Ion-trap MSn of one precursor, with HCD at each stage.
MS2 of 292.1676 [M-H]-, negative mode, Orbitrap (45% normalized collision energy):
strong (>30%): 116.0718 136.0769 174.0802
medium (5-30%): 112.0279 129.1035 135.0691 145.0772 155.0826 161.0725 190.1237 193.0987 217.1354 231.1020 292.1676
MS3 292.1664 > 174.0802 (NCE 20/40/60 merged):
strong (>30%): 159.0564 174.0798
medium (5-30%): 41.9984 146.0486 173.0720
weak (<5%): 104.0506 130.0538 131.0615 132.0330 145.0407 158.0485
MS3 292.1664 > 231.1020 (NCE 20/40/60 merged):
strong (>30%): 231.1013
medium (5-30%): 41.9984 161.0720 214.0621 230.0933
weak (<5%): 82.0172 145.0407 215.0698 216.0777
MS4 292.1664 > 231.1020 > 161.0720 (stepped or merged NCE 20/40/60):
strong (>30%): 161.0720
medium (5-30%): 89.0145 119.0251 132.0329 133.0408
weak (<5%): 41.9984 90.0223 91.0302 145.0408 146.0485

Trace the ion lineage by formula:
C15H22N3O3- -(C5H12NO2)-> C10H10N2O-
Q: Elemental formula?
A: C15H23N3O3
Q: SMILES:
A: CNC(=O)C(NC(=O)c1ccc(C(C)C)[nH]c1=O)C(C)C
